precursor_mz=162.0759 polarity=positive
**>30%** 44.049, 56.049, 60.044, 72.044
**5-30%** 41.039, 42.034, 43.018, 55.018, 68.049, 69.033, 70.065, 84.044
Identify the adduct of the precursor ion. [M+H-H2O]+
Which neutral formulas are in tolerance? C6H13NO5 (-1.0 ppm)
Q: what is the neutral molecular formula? C6H13NO5
Main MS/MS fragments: 72.044 C3H6NO+, 60.044 C2H6NO+, 44.049 C2H6N+
Biosynthetic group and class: Carbohydrates > Aminosugars and aminoglycosides > Aminosugars
Annotation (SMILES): NC(C=O)C(O)C(O)C(O)CO
Natural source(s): Escherichia coli
MS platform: Orbitrap ID-X
Collision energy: 60% (normalized)
